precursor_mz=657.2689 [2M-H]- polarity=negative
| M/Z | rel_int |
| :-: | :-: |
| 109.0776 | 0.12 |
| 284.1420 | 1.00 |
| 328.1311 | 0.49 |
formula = C17H19N3O4
precursor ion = C34H37N6O8-
smiles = CCCc1cc(C(=O)NC(C(=O)O)c2ccc3c(c2)CCO3)[nH]n1
instrument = Bruker timsTOF Pro 2
collision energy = stepped 20/40/60 eV
ccs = 258.9
